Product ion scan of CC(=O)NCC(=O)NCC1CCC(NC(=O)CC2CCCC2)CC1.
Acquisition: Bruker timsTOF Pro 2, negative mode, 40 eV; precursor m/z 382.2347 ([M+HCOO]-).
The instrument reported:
>30%: 126.0925 [C7H12NO-], 294.2188 [C16H28N3O2-]. 5-30%: 167.1185 [C9H15N2O-], 336.2304 [C18H30N3O3-]. <5%: 73.0402 [C2H5N2O-], 295.2299.
Ion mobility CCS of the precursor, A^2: 198.1
